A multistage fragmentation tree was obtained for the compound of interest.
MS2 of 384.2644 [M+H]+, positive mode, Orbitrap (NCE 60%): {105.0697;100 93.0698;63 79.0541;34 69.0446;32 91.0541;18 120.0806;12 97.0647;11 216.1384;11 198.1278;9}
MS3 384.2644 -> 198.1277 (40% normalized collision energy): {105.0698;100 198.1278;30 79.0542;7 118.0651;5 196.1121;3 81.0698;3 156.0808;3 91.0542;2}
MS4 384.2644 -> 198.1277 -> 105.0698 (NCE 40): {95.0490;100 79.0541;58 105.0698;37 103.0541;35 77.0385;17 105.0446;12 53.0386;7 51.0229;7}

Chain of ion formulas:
C23H34N3O2+ -(C9H18N2O2)-> C14H16N+ -(C6H7N)-> C8H9+
{"formula": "C23H33N3O2", "smiles": "OC1CC(Cn2cccn2)CC1NCc1ccccc1COC1CCCCC1"}
